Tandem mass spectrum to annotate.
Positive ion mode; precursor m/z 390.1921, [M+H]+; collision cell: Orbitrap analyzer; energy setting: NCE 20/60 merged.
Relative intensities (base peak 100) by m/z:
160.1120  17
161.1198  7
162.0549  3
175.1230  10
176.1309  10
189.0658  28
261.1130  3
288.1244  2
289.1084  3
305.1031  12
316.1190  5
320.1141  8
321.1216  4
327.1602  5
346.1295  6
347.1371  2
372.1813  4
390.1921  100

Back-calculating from [M+H]+, 390.1921 - 1.0073 yields a neutral mass of 389.1848 Da.
How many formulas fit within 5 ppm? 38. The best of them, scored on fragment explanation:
C22H23N5O2 -0.9 ppm, 100%
C13H25FN9O2P -1.2 ppm, 97%
C14H25ClFN9O -1.6 ppm, 85%
Looks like C22H23N5O2 is the answer: fragments fit, -0.9 ppm, RDBE 14.
Identify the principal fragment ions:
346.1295 C19H16N5O2+, loss of C3H8
327.1602 C21H19N4+, loss of CH5NO2
320.1141 C17H14N5O2+, loss of C5H10
316.1190 C18H14N5O+, loss of C4H10O
305.1031 C17H13N4O2+, loss of piperidine (C5H11N)
176.1309 C11H16N2+, loss of C11H8N3O2
175.1230 C11H15N2+, loss of C11H9N3O2
161.1198 C11H15N+, loss of C11H9N4O2
160.1120 C11H14N+, loss of C11H10N4O2
Interpreted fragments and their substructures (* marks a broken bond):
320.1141 *N(*)c1ccc(Nc2nccc(Nc3cccc(C(=O)O)c3)n2)cc1
305.1031 *c1ccc(Nc2nccc(Nc3cccc(C(=O)O)c3)n2)cc1
176.1309 *Nc1ccc(N2CCCCC2)cc1
175.1230 *Nc1ccc(N2CCCCC2)cc1
Solution: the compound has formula C22H23N5O2 and SMILES O=C(O)c1cccc(Nc2ccnc(Nc3ccc(N4CCCCC4)cc3)n2)c1.
